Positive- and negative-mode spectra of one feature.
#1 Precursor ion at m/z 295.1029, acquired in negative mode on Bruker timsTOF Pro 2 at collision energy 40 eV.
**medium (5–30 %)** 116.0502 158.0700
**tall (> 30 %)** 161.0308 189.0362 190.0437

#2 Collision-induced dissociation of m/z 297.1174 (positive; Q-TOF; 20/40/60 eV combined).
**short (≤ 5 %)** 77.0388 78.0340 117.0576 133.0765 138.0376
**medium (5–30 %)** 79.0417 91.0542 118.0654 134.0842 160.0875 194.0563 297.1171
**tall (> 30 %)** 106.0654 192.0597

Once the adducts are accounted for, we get 296.1102 from 295.1029 as [M-H]-, 296.1101 from 297.1174 as [M+H]+.
Formula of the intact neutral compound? C16H16N4S. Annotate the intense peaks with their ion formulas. from the [M-H]- precursor, 190.0437 C9H8N3S-; 189.0362 C9H7N3S-; 158.0700 C9H8N3-. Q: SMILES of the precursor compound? Cc1ccc(-c2nnc(SC(C)c3cccnc3)[nH]2)cc1.
